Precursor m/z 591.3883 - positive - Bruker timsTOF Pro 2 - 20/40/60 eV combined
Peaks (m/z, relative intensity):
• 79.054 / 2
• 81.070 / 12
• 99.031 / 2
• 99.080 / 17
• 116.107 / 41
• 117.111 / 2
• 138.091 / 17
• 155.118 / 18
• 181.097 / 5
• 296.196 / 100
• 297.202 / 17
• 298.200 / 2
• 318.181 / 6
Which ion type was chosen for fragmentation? [2M+H]+
Neutral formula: C15H25N3O3
Output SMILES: Cc1noc(C)c1C(C)CNC(=O)NC1CCCOCC1
